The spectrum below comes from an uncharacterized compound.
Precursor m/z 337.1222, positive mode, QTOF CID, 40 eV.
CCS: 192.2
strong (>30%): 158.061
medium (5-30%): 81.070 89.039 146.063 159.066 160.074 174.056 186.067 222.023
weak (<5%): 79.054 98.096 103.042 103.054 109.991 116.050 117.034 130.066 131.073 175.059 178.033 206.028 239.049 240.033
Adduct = [M+H]+
Neutral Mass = 336.1144
Precursor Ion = C16H21N2O4S+
Fragments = 239.049 C10H11N2O3S+, 222.023 C10H8NO3S+, 158.061 C10H8NO+, 146.063 C6H12NOS+, 131.073 C9H9N+, 81.070 C6H9+, 79.054 C6H7+
Formula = C16H20N2O4S
Rdbe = 8
Groups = sulfonamide; benzene ring
Smiles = C1CCOC(CNS(=O)(=O)c2ccc(-c3coc(C)n3)cc2)C1
Name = 4-(2-methyl-1,3-oxazol-4-yl)-N-[(oxan-2-yl)methyl]benzene-1-sulfonamide
